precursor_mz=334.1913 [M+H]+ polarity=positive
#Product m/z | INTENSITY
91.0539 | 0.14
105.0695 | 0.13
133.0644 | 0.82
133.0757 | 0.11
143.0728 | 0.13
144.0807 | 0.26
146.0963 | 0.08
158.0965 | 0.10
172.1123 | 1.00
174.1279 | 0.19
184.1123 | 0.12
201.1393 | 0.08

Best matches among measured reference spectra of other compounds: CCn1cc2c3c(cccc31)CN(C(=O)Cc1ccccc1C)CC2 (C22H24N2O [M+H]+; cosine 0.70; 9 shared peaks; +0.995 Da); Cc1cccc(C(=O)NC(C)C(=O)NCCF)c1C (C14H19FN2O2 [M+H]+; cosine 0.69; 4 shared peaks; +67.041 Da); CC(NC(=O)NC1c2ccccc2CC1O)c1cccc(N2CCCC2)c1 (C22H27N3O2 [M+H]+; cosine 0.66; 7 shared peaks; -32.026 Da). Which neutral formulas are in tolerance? C21H23N3O (-0.3 ppm), C13H25ClFN7 (-1.1 ppm), C8H22F3N9O2 (-2.5 ppm), C18H24FN3O2 (-3.7 ppm), C10H25F2N5O5 (+4.9 ppm); 13 CHNOPSFCl formulas within 5 ppm. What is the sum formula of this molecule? C21H23N3O. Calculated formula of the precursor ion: C21H24N3O+. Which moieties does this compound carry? urea; benzene ring; indole. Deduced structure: CCn1cc2c3c(cccc31)CN(C(=O)NCc1ccccc1)CC2. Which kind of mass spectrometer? Orbitrap ID-X. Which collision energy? 60% (normalized).
